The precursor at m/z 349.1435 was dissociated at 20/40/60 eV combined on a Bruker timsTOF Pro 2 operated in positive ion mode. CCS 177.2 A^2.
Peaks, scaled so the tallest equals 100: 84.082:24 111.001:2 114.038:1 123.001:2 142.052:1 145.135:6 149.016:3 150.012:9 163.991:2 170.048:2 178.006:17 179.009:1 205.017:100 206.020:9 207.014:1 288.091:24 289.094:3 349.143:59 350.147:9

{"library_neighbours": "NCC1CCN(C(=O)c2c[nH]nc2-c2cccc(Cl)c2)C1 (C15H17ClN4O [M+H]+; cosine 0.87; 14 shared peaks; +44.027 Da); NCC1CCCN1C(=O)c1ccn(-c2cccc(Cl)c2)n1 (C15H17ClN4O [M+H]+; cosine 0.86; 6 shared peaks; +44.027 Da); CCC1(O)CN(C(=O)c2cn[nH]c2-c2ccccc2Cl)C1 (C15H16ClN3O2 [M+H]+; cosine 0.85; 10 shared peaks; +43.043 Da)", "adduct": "[M+H]+", "candidate_formulas": "C17H21ClN4O2 (+2.6 ppm), C16H21N4O3P (+3.1 ppm), C13H19F3N6S (+5.2 ppm), C20H25FS2 (-5.6 ppm), C9H22F2N6O4S (-8.4 ppm); 82 CHNOPSFCl formulas within 10 ppm", "formula": "C17H21ClN4O2", "precursor_ion": "C17H22ClN4O2+", "groups": "amide; alcohol; secondary amine; benzene ring; piperidine; pyrazole; aryl chloride", "smiles": "O=C(c1c[nH]nc1-c1ccccc1Cl)N1CCCC(NCCO)C1", "name": "2-({1-[3-(2-chlorophenyl)-1H-pyrazole-4-carbonyl]piperidin-3-yl}amino)ethan-1-ol"}
